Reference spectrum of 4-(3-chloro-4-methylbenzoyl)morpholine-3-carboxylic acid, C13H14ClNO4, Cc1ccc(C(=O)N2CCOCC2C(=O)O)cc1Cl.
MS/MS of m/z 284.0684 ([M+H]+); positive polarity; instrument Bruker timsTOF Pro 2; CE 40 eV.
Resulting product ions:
153.011 | 1.00 C8H6ClO+
125.016 | 0.69 C7H6Cl+
89.039 | 0.07 C7H5+
143.027 | 0.03
99.000 | 0.02
